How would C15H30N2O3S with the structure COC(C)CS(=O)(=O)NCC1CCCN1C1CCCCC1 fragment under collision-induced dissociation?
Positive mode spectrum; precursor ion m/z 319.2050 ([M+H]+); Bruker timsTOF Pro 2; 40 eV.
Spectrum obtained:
m/z | rel_int [%]
----- | -----
319.2054 | 12
245.1328 | 2
237.1280 | 68
205.1018 | 27
166.1603 | 25
163.0546 | 26
152.1443 | 5
127.1241 | 3
84.0820 | 100
83.0868 | 5
82.0664 | 3
70.0664 | 7
Collision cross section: 173.8
